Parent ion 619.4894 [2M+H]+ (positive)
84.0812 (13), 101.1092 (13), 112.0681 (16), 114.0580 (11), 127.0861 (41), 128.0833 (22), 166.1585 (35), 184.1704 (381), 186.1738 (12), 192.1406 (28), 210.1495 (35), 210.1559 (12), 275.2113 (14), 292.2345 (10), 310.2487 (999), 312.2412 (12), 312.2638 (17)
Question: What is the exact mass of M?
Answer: 309.2416
Question: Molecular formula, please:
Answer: C17H31N3O2
Question: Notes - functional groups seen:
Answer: alcohol; primary amine; urea; pyrrolidine
Question: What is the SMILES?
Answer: O=C(NCC1(N)CCC1)N1CCCC1C1CC(C)CCC1O
Question: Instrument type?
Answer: Bruker timsTOF Pro 2
Question: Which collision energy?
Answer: stepped 20/40/60 eV
Question: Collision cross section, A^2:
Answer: 258.6
